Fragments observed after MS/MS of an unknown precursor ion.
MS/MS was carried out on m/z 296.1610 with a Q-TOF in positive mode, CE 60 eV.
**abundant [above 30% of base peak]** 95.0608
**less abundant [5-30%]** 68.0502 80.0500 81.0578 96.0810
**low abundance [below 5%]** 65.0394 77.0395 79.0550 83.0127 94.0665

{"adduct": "[M+H]+", "formula": "C14H21N3O4", "smiles": "COCC1(C(=O)O)CCCN(C(=O)Cn2cc(C)cn2)C1", "name": "3-(methoxymethyl)-1-[2-(4-methyl-1H-pyrazol-1-yl)acetyl]piperidine-3-carboxylic acid"}
